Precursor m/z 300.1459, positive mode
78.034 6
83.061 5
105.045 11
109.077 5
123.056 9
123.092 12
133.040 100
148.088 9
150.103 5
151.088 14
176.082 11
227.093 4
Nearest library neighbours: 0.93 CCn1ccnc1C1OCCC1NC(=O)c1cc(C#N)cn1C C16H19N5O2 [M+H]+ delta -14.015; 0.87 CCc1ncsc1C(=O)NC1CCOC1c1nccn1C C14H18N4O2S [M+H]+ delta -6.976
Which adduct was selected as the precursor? [M+H]+
Neutral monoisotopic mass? 299.1382
Formula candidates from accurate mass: C15H17N5O2 (+1.3 ppm), C10H17F4N5O (+5.7 ppm), C10H23FN3O4P (-8.0 ppm); 25 CHNOPSFCl formulas within 10 ppm
Top-ranked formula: C15H17N5O2
Assign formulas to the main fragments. 151.088 C8H11N2O+; 133.040 C7H5N2O+; 123.092 C7H11N2+
Present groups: amide, nitrile, imidazole
SMILES: Cn1cc(C#N)cc1C(=O)NC1CCOC1c1nccn1C
Which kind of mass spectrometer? Bruker timsTOF Pro 2
Energy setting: 40 eV
CCS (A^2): 175.0
